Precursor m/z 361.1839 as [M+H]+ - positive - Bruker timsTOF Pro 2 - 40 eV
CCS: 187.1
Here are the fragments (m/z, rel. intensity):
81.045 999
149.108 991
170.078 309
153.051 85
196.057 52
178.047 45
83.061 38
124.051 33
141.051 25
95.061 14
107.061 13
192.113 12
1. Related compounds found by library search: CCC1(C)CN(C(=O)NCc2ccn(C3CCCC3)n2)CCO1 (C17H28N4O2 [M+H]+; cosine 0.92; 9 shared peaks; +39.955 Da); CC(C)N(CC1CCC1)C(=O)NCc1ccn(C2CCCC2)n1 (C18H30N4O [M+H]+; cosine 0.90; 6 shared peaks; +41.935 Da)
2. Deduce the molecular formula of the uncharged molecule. C19H22F2N4O
3. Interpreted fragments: 196.057 C10H8F2NO+, 170.078 C9H10F2N+, 153.051 C9H7F2+, 149.108 C9H13N2+, 81.045 C4H5N2+
4. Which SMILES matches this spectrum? O=C(NCc1ccn(C2CCCC2)n1)N1CCc2c(F)cc(F)cc2C1
